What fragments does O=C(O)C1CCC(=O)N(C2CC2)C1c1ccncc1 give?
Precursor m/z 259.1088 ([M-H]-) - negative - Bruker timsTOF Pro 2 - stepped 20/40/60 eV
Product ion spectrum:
short, <5%	130.0668
medium, 5-30%	78.0341, 259.1092
tall, >30%	132.0817, 215.1189
Collision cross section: 176.0
